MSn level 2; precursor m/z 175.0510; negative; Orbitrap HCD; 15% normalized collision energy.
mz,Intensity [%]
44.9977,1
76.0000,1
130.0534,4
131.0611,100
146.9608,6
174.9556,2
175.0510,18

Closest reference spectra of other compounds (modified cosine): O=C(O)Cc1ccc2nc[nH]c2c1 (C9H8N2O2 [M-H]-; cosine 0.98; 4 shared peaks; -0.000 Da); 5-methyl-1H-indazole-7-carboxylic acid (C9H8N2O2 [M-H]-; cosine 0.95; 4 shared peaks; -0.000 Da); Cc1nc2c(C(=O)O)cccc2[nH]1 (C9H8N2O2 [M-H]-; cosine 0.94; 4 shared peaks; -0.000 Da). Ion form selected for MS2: [M-H]-. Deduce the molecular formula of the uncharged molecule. C9H8N2O2. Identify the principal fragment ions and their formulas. 131.0611 C8H7N2-, 130.0534 C8H6N2-. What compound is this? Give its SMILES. Cc1c(C(=O)O)ccc2cncn12.
